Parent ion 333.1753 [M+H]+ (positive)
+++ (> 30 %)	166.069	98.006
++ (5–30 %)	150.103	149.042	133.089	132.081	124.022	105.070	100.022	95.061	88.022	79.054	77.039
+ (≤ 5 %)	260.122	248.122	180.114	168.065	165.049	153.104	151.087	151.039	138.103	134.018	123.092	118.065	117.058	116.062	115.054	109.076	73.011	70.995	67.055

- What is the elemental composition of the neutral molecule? C17H24N4OS
- Name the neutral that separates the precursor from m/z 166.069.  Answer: C8H13N3O
- List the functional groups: secondary amine; imidazole; thiazole
- What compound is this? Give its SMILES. C1COC(c2nccn2C)C1NCc1cnc(C2CCCC2)s1
- Which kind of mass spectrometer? Bruker timsTOF Pro 2
- Collision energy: 40 eV
- CCS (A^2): 179.2
